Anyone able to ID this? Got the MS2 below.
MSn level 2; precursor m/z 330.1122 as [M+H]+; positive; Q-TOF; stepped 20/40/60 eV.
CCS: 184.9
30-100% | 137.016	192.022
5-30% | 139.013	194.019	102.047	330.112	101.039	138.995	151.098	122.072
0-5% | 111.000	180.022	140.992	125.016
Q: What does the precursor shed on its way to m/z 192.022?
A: C6H10N4
Q: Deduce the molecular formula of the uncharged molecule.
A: C16H16ClN5O
Q: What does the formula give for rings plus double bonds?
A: 11
Q: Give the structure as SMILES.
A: Clc1ccc(-c2cnc(CNC3CCc4ncnn4C3)o2)cc1
